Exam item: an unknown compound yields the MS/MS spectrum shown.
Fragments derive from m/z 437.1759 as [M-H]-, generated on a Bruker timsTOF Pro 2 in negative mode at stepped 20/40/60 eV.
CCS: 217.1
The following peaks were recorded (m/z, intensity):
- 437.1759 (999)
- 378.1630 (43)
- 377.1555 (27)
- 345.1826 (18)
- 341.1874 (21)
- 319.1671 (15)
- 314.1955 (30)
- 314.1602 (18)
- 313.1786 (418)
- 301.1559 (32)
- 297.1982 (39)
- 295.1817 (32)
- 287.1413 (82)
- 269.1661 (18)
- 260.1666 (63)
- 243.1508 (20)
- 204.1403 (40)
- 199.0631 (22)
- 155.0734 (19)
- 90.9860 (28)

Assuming [M-H]-, what neutral mass results? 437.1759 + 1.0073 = 438.1832 Da.
Taking C21H30N2O6S from the 190 candidates at 10 ppm (+1.6 ppm error, RDBE 8).
Assign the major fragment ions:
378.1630 C19H26N2O4S-, loss of C2H3O2
297.1982 C19H25N2O-, loss of C2H4O5S
295.1817 C19H23N2O-, loss of C2H6O5S
287.1413 C16H19N2O3-, loss of C5H10O3S
204.1403 C13H18NO-, loss of C8H11NO5S
The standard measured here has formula C21H30N2O6S and structure COC(=O)C1(NC(=O)c2ccc(CN3CC(C)OC(C)C3)cc2)CCS(=O)(=O)CC1.
